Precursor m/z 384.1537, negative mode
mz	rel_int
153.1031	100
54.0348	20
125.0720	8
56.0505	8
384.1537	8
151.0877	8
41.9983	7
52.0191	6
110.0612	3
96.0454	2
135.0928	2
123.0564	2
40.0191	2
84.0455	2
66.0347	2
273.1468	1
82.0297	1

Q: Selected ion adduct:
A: [M-H]-
Q: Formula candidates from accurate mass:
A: C12H24FN5O8 (+0.2 ppm), C18H22F3N3O3 (-0.9 ppm), C11H22F3N9OS (-2.7 ppm), C13H25F2N5O4S (+3.8 ppm); 44 CHNOPSFCl formulas within 5 ppm
Q: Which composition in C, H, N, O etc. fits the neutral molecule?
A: C18H22F3N3O3
Q: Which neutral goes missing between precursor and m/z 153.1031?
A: C10H8F3NO2
Q: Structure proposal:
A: O=C(NC1CC1)C1CCCN1C(=O)NCCc1ccc(OC(F)(F)F)cc1
Q: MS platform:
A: Orbitrap ID-X, MSn scans merged into one pseudo-MS2
Q: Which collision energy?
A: stepped or merged NCE 15/20/40/60
